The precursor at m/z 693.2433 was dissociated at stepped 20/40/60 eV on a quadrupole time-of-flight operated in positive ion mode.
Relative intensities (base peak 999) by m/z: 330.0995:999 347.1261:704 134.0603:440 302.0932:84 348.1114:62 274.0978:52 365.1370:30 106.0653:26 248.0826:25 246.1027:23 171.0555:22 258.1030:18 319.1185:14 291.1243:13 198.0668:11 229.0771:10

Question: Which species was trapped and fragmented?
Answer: [2M+H]+
Question: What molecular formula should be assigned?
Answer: C18H14N6O2
Question: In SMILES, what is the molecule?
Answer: NC(=O)c1cccc(Cn2nnc3c(cnn3-c3ccccc3)c2=O)c1
Question: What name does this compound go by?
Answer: 3-({4-oxo-7-phenyl-3H,4H,7H-pyrazolo[3,4-d][1,2,3]triazin-3-yl}methyl)benzamide
